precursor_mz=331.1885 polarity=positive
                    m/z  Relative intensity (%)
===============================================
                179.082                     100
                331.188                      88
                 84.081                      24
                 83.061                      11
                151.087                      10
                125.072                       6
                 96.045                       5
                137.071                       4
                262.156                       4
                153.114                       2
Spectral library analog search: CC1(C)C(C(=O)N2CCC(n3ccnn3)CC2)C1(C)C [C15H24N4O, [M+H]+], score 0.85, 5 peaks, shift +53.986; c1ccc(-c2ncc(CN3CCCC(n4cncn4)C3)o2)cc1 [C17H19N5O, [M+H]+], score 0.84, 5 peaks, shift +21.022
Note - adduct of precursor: [M+H]+
Suggest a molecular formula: C16H22N6O2
Formula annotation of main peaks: 179.082 C9H11N2O2+, 151.087 C8H11N2O+, 125.072 C6H9N2O+, 84.081 C5H10N+, 83.061 C4H7N2+
Are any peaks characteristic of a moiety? 84.081 = tetrahydropyridinium (piperidine type)
Elucidated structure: O=C(CCCc1nc(C2CC2)no1)N1CCCC(n2cncn2)C1
Instrument: Bruker timsTOF Pro 2
Energy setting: stepped 20/40/60 eV
CCS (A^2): 172.3
